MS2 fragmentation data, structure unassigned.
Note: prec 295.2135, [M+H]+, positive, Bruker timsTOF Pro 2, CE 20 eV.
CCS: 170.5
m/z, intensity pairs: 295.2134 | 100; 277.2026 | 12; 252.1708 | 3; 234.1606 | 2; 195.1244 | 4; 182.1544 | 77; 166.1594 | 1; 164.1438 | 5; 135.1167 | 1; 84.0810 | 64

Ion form [M+H]+; neutral M computed as 295.2135 - 1.0073 = 294.2062.
The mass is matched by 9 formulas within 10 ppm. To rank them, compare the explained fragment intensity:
C15H26N4O2 +2.2 ppm, 100%
C8H23FN10O +7.4 ppm, 45%
C10H27ClN8 +5.1 ppm, 43%
Alternative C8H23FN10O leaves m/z 166.1594 unexplained; C15H26N4O2 annotates it as C11H20N+.
Formula C15H26N4O2 matches the most product ion signal (+2.2 ppm, 5 rings plus double bonds).
Fragment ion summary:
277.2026 C15H25N4O+, loss of water (H2O)
195.1244 C9H15N4O+, loss of C6H12O
182.1544 C11H20NO+, loss of C4H7N3O
164.1438 C11H18N+, loss of C4H9N3O2
84.0810 C5H10N+, loss of C10H17N3O2
The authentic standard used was 2-(1-{[3-(dimethylamino)-1,2,4-oxadiazol-5-yl]methyl}pyrrolidin-2-yl)cyclohexan-1-ol, C15H26N4O2, SMILES CN(C)c1noc(CN2CCCC2C2CCCCC2O)n1.
